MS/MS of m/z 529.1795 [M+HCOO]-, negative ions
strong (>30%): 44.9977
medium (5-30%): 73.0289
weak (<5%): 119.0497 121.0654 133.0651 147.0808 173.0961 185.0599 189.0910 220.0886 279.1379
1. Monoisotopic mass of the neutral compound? 484.1828
2. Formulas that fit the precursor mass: C22H22F6N6 (+0.6 ppm), C29H28N2O3S (-1.6 ppm), C25H31ClF2O5 (-3.1 ppm), C21H27ClF6N4 (-3.2 ppm); 163 CHNOPSFCl formulas within 5 ppm
3. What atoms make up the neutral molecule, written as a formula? C25H31ClF2O5
4. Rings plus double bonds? 9
5. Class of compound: Pregnane steroids
6. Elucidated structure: O=C(CCl)C1(OC(=O)CC)C(C)CC2C3CC(F)C4=CC(=O)C=CC4(C)C3(F)C(O)CC21C
7. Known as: Halobetasol propionate
8. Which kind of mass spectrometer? Orbitrap ID-X
9. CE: NCE 60
